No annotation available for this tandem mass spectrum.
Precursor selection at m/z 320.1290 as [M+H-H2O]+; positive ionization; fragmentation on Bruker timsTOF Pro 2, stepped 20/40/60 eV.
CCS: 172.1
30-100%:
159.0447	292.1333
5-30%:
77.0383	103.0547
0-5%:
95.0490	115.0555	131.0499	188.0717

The [M+H-H2O]+ assignment implies a neutral mass of 320.1290 + 17.0033 = 337.1323 Da.
Q: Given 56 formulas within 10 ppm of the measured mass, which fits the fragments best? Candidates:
C13H19N7O2S +0.6 ppm, 100%
C17H20FNO5 -0.8 ppm, 81%
C20H19NO4 +2.6 ppm, 100%
C15H20ClN5O2 +5.1 ppm, 100%
C14H20N5O3P +5.7 ppm, 100%
Coverage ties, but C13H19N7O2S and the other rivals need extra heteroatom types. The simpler C20H19NO4 is right (+2.6 ppm; RDBE 12).
What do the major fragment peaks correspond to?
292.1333 C19H18NO2+, loss of carbon monoxide (CO)
159.0447 C10H7O2+, loss of C10H11NO
103.0547 C8H7+, loss of C12H11NO3
77.0383 C6H5+, loss of C14H13NO3; phenyl
Assign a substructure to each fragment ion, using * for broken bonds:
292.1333 *C(C)(CNC(=O)c1oc2ccccc2c1C)c1ccccc1
159.0447 *C(=O)c1oc2ccccc2c1C
103.0547 *C(*)(C)c1ccccc1
77.0383 *c1ccccc1
Compound: Cc1c(C(=O)NCC(C)(C(=O)O)c2ccccc2)oc2ccccc12; Formula: C20H19NO4
